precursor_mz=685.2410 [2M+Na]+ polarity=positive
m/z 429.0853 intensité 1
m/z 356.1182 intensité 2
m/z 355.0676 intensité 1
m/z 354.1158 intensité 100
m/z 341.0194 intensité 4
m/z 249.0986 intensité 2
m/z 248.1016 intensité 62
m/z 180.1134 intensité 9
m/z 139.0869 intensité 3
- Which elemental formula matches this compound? C13H16F3N5O2
- Ring/double-bond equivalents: 7
- Resolved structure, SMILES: Cc1nc(CN2CCCCC2c2nnc(CC(F)(F)F)o2)no1
- MS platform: Bruker timsTOF Pro 2
- Which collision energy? 40 eV
- Collision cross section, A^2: 238.9
